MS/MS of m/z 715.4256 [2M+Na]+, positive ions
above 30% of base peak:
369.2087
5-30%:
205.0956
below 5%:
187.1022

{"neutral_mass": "346.2180", "formula": "C16H28F2N4O2", "instrument": "Bruker timsTOF Pro 2", "collision_energy": "stepped 20/40/60 eV", "ccs": "260.9"}
